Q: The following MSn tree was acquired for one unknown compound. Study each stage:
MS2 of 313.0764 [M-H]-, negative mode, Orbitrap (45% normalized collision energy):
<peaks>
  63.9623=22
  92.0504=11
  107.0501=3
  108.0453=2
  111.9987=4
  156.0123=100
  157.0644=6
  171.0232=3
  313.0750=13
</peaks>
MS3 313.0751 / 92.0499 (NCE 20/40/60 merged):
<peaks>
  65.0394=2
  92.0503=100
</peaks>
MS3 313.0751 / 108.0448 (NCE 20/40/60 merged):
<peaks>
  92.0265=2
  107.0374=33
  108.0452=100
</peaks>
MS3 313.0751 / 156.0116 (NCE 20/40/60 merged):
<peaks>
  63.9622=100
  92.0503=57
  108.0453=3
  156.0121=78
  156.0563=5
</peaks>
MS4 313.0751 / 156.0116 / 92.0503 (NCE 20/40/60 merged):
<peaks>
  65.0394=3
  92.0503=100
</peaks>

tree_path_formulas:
C15H13N4O2S-, minus C9H7N3O2S gives C6H6N-
C15H13N4O2S-, minus C9H7N3 gives C6H6NO2S-, minus O2S gives C6H6N-
Q: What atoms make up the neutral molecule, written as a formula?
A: C15H14N4O2S
Q: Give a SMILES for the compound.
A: Nc1ccc(S(=O)(=O)Nc2ccnn2-c2ccccc2)cc1
Q: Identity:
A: sulfaphenazole
